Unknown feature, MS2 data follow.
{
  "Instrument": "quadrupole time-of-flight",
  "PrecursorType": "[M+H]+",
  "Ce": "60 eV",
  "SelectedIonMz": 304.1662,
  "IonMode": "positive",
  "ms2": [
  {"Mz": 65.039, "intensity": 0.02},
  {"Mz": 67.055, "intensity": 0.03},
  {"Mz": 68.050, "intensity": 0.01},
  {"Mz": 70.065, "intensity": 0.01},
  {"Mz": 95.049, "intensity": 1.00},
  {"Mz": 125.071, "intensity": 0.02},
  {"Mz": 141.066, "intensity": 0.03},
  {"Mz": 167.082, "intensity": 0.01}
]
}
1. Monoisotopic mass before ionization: 303.1583
2. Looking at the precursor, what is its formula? C16H22N3O3+
3. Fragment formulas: 95.049 C6H7O+
4. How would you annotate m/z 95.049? C6H7O+
5. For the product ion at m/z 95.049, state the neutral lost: C10H15N3O2
6. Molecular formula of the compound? C16H21N3O3
7. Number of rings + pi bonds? 8
8. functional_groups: tertiary amine; furan; pyrimidine
9. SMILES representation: N(Cc1ccc(C)o1)(Cc1cc(=O)n(C)c(=O)n1C)C1CC1
10. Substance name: 6-({cyclopropyl[(5-methylfuran-2-yl)methyl]amino}methyl)-1,3-dimethyl-1,2,3,4-tetrahydropyrimidine-2,4-dione
